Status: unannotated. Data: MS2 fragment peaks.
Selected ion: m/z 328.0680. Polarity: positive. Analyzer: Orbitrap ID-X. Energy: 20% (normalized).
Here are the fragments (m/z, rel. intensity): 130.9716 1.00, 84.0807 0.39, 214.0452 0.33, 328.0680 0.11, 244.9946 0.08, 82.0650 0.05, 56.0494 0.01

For [M+H]+ the neutral molecule weighs 328.0680 - 1.0073 = 327.0607.
We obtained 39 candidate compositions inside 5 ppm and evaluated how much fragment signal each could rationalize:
C14H15ClFN3OS -0.4 ppm, 100%
C9H12F3N5O3S -1.7 ppm, 100%
C16H19Cl2NS -2.5 ppm, 100%
C17H14ClN3S +3.1 ppm, 100%
C14H15ClFN3OS and C16H19Cl2NS explain the fragments about equally well. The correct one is C14H15ClFN3OS (-0.4 ppm, RDBE 8).
Interpreting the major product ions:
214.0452 C10H13ClNS+, loss of C4H3FN2O
130.9716 C5H4ClS+, loss of C9H12FN3O
84.0807 C5H10N+, loss of C9H6ClFN2OS; tetrahydropyridinium (piperidine type)
82.0650 C5H8N+, loss of C9H8ClFN2OS
Confirmed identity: 2-({1-[(5-chlorothiophen-2-yl)methyl]piperidin-4-yl}oxy)-5-fluoropyrimidine, C14H15ClFN3OS, c1(F)cnc(OC2CCN(Cc3ccc(Cl)s3)CC2)nc1
